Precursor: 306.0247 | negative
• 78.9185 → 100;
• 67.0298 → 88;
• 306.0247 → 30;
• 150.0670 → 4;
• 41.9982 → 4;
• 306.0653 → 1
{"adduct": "[M-H]-", "formula": "C13H14BrN3O", "fragments": "150.0670 C7H8N3O-, 78.9185 Br-, 67.0298 C3H3N2-", "diagnostic_ions": "78.9185 = bromide, 41.9982 = cyanate", "groups": "amide, benzene ring, imidazole, aryl bromide", "smiles": "O=C(NCCCn1ccnc1)c1cccc(Br)c1", "instrument": "Orbitrap ID-X", "collision_energy": "NCE 30%"}
